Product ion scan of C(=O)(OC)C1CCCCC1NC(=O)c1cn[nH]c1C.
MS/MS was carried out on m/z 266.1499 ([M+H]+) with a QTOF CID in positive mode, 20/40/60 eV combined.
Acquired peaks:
266.1504:538[C13H20N3O3+] 234.1241:154[C12H16N3O2+] 158.1182:235[C8H16NO2+] 126.0922:107[C7H12NO+] 126.0672:25[C5H8N3O+] 109.0404:999[C5H5N2O+] 98.0970:45[C6H12N+] 83.0605:64[C4H7N2+] 82.0290:27[C4H4NO+] 81.0702:257[C6H9+] 79.0544:89[C6H7+] 68.0134:49[C3H2NO+]
CCS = 170.5
